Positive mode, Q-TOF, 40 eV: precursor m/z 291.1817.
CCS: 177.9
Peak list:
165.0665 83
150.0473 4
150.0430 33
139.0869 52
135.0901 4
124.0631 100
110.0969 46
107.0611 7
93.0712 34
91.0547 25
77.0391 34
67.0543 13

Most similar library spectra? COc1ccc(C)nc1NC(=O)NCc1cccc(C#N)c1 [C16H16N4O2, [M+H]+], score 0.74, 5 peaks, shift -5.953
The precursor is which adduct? [M+H]+
Which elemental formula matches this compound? C15H22N4O2
Note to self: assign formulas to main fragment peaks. 165.0665 C8H9N2O2+; 139.0869 C7H11N2O+; 124.0631 C6H8N2O+; 110.0969 C7H12N+; 93.0712 C7H9+
Compound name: 3-{8-azabicyclo[3.2.1]octan-3-yl}-1-(2-methoxy-5-methylpyridin-3-yl)urea
Any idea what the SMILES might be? N(C(=O)NC1CC2CCC(C1)N2)c1cc(C)cnc1OC
